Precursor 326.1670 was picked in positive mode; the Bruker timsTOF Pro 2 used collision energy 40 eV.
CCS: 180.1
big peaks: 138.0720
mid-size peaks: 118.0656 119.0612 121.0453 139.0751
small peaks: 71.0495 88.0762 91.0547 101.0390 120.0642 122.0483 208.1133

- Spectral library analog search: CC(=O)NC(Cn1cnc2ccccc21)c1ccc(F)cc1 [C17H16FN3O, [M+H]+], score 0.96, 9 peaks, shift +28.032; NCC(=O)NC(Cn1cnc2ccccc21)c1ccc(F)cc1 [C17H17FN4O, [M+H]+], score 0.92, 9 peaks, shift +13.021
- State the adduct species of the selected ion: [M+H]+
- Based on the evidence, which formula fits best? C19H20FN3O
- PRECURSOR_FORMULA: C19H21FN3O+
- Assigned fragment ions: 208.1133 C12H15FNO+; 138.0720 C8H9FN+; 121.0453 C8H6F+; 118.0656 C8H8N+; 101.0390 C8H5+; 91.0547 C7H7+; 71.0495 C4H7O+
- Count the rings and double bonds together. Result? 11
- 2D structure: CCCC(=O)NC(Cn1cnc2ccccc21)c1ccc(F)cc1
